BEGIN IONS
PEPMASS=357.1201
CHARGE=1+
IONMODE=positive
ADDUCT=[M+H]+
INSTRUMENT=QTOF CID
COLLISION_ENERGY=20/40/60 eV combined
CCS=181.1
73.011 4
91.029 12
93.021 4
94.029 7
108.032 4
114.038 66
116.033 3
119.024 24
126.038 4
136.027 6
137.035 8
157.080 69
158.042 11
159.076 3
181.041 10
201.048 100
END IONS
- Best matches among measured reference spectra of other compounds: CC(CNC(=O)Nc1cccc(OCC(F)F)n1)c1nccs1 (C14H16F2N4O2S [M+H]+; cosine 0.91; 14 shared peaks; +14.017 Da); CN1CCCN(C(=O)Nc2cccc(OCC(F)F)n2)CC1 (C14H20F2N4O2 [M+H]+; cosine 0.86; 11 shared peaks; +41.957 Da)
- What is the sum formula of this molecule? C15H18F2N4O2S
- Precursor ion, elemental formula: C15H19F2N4O2S+
- Name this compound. 1-[6-(2,2-difluoroethoxy)pyridin-2-yl]-3-methyl-3-[2-(5-methyl-1,3-thiazol-2-yl)ethyl]urea
- Top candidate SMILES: c1(OCC(F)F)cccc(NC(=O)N(C)CCc2ncc(C)s2)n1
